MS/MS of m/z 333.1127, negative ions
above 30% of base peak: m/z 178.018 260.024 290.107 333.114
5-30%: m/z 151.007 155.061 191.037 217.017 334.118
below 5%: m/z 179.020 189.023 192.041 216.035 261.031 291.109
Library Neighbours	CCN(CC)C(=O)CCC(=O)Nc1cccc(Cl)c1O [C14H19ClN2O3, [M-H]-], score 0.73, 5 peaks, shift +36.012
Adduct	[M-H]-
Neutral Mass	334.1197
Candidate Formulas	C16H19ClN4O2 (+1.0 ppm), C11H24F2N2O3S2 (+1.0 ppm), C9H19ClN10S (-1.1 ppm), C15H24Cl2N2O2 (-4.5 ppm), C11H19ClF4N4O (+4.9 ppm); 76 CHNOPSFCl formulas within 10 ppm
Formula	C16H19ClN4O2
Fragments	260.024 C12H7ClN3O2-; 217.017 C11H6ClN2O-; 178.018 C8H5ClN3-
Rdbe	9
Smiles	O=C(CCC(=O)N(CC)CC)Nc1ccc2cc(Cl)cnc2n1
Name	N'-(6-chloro-1,8-naphthyridin-2-yl)-N,N-diethylbutanediamide
Instrument	Bruker timsTOF Pro 2
Collision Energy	20/40/60 eV combined
Ccs	180.2
